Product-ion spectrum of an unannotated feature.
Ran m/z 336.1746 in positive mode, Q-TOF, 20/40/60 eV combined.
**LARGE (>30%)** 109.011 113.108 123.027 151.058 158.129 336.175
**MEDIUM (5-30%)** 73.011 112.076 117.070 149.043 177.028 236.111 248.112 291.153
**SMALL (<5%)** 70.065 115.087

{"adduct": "[M+H]+", "neutral_mass": "335.1667", "precursor_ion": "C17H26N3O2S+", "fragments": "158.129 C7H16N3O+, 151.058 C9H11S+, 113.108 C6H13N2+", "formula": "C17H25N3O2S", "rdbe": "7", "groups": "amide; tertiary amine; thioether; benzene ring", "smiles": "CCC(Sc1ccccc1)C(=O)N1CCCN(CC(N)=O)CC1"}
